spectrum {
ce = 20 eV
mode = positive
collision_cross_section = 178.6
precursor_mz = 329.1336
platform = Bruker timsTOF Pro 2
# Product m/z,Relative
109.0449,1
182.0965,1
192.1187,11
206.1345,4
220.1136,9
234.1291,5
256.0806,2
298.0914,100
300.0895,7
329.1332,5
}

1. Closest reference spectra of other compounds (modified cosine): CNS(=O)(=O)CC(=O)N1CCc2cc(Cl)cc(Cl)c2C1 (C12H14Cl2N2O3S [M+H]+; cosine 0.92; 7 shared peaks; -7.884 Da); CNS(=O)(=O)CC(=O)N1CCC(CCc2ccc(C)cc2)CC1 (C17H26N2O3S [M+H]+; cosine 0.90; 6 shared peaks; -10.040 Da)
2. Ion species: [M+H]+
3. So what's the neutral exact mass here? 328.1257
4. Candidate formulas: C15H21FN2O3S (+1.9 ppm), C11H20N8S2 (+3.3 ppm), C13H25ClO7 (-7.8 ppm); 59 CHNOPSFCl formulas within 10 ppm
5. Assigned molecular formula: C15H21FN2O3S
6. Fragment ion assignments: 298.0914 C14H17FNO3S+, 234.1291 C14H17FNO+, 220.1136 C13H15FNO+, 206.1345 C13H17FN+, 192.1187 C12H15FN+
7. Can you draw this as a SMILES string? CNS(=O)(=O)CC(=O)N1CCC(Cc2ccc(F)cc2)CC1
